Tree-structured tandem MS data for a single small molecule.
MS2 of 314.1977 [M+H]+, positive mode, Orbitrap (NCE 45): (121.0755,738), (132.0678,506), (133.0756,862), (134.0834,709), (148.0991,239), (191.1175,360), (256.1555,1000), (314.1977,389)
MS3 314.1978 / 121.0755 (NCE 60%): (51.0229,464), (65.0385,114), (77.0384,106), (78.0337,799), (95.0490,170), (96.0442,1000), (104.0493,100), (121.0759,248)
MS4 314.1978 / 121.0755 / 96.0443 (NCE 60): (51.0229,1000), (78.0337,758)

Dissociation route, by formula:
C17H24N5O+, minus C10H15N3O gives C7H9N2+
Formula	C17H23N5O
Smiles	Cc1cnc(NCc2ccnc(N3CCOC(C)C3)c2)nc1C
